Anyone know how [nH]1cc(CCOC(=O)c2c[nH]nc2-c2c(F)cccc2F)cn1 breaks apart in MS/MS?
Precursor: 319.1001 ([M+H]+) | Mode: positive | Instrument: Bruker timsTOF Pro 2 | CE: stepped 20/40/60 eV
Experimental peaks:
• (95.0606 : 100) [C5H7N2+]
• (68.0499 : 7)
• (69.0451 : 4) [C3H5N2+]
• (319.1000 : 4) [C15H13F2N4O2+]
• (207.0363 : 3) [C10H5F2N2O+]
Ion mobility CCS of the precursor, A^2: 167.7
